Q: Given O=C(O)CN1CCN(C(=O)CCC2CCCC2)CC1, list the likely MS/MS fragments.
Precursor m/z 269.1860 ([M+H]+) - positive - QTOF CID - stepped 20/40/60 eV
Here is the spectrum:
strong (>30%): 145.098 [C6H13N2O2+]
medium (5-30%): 79.055 [C6H7+] 99.092 [C5H11N2+] 107.086 [C8H11+] 269.187 [C14H25N2O3+]
weak (<5%): 77.039 [C6H5+] 81.070 [C6H9+] 125.097 [C8H13O+] 226.144 [C12H20NO3+]
Ion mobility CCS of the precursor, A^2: 175.1
